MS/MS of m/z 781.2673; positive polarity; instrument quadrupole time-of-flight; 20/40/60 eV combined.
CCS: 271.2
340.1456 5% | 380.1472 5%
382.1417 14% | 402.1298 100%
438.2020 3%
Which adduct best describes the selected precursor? [2M+Na]+. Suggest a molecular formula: C18H25N3O2S2. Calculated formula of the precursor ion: C36H50N6NaO4S4+. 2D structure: S(=O)(=O)(NCc1nc(C(C)(C)C)cs1)c1ccc2c(c1)N(C)CCC2.
